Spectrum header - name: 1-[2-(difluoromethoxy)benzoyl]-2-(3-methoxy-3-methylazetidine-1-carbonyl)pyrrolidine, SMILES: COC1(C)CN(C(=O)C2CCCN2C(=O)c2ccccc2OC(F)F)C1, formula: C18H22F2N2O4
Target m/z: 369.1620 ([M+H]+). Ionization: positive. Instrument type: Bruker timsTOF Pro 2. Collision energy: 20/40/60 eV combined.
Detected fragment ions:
> 30 %: m/z 171.026 [C8H5F2O2+],240.084 [C12H12F2NO2+]
5–30 %: m/z 95.030,123.026,268.079 [C13H12F2NO3+]
≤ 5 %: m/z 121.029,132.083,349.157 [C18H22FN2O4+]
CCS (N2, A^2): 182.3
